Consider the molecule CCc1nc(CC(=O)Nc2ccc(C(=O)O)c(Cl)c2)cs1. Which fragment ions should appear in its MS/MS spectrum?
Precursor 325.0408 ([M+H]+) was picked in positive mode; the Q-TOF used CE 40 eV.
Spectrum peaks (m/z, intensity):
+++, over 30%:
126.0379 [C6H8NS+]
++, 5 to 30%:
70.9964, 154.0064 [C7H5ClNO+]
Ion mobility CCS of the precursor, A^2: 180.0
